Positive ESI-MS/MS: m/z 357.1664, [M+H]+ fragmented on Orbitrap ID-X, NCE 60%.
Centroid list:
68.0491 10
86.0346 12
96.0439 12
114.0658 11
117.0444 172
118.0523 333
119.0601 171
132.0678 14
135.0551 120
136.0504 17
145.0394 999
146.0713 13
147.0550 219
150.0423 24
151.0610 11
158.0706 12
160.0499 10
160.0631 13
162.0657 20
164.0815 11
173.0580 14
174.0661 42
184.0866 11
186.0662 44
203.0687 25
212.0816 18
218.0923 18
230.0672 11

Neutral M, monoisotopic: 356.1597
Formula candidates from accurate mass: C15H22F2N6S (-1.0 ppm), C17H20N6O3 (-1.6 ppm), C10H25FN8OS2 (+4.1 ppm), C11H26Cl2N8O (-4.3 ppm), C11H25ClN6O5 (+4.6 ppm); 37 CHNOPSFCl formulas within 5 ppm
What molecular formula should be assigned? C17H20N6O3
Q: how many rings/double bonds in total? 11
Resolved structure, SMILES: c1(C(=O)N2CC(OC)CC2c2n[nH]c(=O)n2CC)ccc2nccn2c1
